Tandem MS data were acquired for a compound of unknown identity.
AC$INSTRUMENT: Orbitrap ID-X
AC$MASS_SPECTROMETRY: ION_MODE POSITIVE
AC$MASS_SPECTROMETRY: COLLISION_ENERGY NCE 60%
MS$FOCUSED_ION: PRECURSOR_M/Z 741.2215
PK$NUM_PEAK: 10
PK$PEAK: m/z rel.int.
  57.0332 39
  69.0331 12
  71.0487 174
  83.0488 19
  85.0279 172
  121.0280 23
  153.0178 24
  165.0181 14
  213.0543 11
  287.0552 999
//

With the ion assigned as [M+H]+, the free molecule has mass 741.2215 - 1.0073 = 740.2142.
Formula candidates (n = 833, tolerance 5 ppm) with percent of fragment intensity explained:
C34H42Cl2F4O9 0.0 ppm, 100%
C31H30F6N8O7 +0.1 ppm, 100%
C36H34Cl2N10O4 +0.1 ppm, 100%
C35H34F2N4O12 +0.1 ppm, 100%
C33H40O19 -2.9 ppm, 100%
Parsimony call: C33H40O19 (-2.9 ppm, RDBE 14) beats C34H42Cl2F4O9, which covers the fragments equally but needs more heteroatom kinds.
Interpretation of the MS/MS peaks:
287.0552 C15H11O6+, loss of C18H30O13
85.0279 C4H5O2+, loss of C29H36O17
71.0487 C4H7O+, loss of C29H34O18
57.0332 C3H5O+, loss of C30H36O18
Usual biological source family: Crassulaceae
The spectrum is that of Grosvenorine, C33H40O19, SMILES CC1OC(Oc2c(-c3ccc(O)cc3)oc3cc(OC4OC(C)C(O)C(O)C4OC4OC(CO)C(O)C(O)C4O)cc(O)c3c2=O)C(O)C(O)C1O.
